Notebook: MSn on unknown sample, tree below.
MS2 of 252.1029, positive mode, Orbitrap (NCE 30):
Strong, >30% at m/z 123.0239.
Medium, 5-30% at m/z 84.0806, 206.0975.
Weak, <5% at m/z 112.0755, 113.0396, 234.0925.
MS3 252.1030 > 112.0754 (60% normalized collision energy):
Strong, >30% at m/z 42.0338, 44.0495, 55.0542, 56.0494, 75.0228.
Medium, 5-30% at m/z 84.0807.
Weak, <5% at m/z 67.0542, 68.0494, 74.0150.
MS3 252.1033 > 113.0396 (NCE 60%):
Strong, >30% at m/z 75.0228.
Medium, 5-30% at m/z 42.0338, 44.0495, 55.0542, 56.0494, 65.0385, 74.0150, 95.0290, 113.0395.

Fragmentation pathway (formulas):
C13H15FNO3+ -(C7H5FO2)-> C6H10NO+
What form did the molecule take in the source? [M+H]+. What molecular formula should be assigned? C13H14FNO3. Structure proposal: O=C(O)C1CCCN(C(=O)c2ccc(F)cc2)C1.
